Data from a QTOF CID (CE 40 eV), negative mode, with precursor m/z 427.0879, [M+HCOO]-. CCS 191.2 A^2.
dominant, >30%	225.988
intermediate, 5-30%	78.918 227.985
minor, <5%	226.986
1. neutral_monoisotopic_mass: 382.0892
2. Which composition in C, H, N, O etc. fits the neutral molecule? C17H23BrN2O3
3. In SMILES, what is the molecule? O=C(NC1CCCC1CCO)N1CCOc2cc(Br)ccc2C1
